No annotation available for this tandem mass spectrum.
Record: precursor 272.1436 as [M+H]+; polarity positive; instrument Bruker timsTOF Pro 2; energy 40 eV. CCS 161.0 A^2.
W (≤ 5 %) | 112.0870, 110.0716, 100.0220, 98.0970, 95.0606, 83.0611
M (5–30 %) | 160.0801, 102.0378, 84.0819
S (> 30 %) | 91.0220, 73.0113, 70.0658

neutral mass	271.1354
formula	C12H21N3O2S
rdbe	4
smiles	n1oc(CCC)nc1CN1CC(C)S(=O)C(C)C1
name	2,6-dimethyl-4-[(5-propyl-1,2,4-oxadiazol-3-yl)methyl]-1lambda4-thiomorpholin-1-one
